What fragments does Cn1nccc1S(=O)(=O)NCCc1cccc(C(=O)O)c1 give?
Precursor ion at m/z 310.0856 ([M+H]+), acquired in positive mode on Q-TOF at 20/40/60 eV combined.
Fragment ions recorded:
mz,intensity,formula
77.0395,4,C6H5+
91.0548,4,C7H7+
103.0551,7,C8H7+
105.0703,4,C8H9+
115.0548,3,C9H7+
118.0658,9,C8H8N+
130.0659,8,C9H8N+
145.0073,6,C4H5N2O2S+
155.0611,4,
156.0720,4,
157.0766,3,
158.0850,3,
171.0924,6,
184.0880,4,
210.0229,4,C9H8NO3S+
292.0758,100,C13H14N3O3S+
